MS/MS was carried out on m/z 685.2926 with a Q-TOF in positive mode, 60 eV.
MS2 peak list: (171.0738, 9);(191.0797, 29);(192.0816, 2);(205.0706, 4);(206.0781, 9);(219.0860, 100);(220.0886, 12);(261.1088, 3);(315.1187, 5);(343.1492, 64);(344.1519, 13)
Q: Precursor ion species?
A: [2M+H]+
Q: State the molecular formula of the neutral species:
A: C14H17F3N6O
